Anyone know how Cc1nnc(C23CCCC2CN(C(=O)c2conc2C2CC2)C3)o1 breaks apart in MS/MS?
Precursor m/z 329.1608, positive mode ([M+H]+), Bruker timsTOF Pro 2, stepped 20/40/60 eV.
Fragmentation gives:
BIG PEAKS, above 30% of base peak: 329.1615 [C17H21N4O3+]; 194.1295 [C10H16N3O+]; 136.0400 [C7H6NO2+]. MID-SIZE PEAKS, 5-30%: 108.0450 [C6H6NO+]; 220.1090 [C11H14N3O2+]; 138.0555 [C7H8NO2+]; 301.1672 [C16H21N4O2+].
